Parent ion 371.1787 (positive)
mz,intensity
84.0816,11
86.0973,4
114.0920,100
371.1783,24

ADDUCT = [M+H]+
FORMULA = C18H24F2N2O4
PRECURSOR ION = C18H25F2N2O4+
FRAGMENTS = 114.0920 C6H12NO+, 86.0973 C5H12N+, 84.0816 C5H10N+
SMILES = CCN1CCOCC1C(=O)N1CCOC(c2cccc(OC(F)F)c2)C1
INSTRUMENT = Bruker timsTOF Pro 2
COLLISION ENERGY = stepped 20/40/60 eV
CCS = 178.2
